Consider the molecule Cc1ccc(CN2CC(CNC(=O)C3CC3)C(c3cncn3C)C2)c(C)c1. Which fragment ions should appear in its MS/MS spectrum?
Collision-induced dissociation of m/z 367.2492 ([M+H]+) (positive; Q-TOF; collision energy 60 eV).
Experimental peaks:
77.0388	59
79.0549	27
91.0547	332
93.0704	32
103.0546	69
104.0623	82
115.0548	31
117.0703	103
119.0858	999
Collision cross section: 192.6
